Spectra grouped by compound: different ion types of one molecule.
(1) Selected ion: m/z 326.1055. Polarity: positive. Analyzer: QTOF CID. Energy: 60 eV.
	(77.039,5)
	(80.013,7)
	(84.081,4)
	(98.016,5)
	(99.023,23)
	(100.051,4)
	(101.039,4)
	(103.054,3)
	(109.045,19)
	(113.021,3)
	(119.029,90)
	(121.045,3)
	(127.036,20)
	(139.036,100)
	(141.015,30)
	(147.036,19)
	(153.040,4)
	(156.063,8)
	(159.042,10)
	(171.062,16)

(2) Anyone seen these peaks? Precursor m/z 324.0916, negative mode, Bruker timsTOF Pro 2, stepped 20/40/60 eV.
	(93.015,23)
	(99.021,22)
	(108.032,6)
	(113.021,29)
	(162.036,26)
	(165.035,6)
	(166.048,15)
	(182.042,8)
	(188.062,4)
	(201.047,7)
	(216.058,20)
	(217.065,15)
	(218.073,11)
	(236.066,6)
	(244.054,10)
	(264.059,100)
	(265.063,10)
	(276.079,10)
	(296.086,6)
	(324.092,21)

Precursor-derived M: 325.0982 from 326.1055 as [M+H]+, 325.0989 from 324.0916 as [M-H]-.
{"formula": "C13H13F2N5O3", "fragments": "from the [M-H]- precursor, 182.042 C9H6F2NO-; 166.048 C9H6F2N-; 162.036 C9H5FNO-; 113.021 C6H3F2-; 93.015 C6H2F-", "smiles": "COC(=O)C(C)(NC(=O)Cn1cnnn1)c1cc(F)ccc1F"}
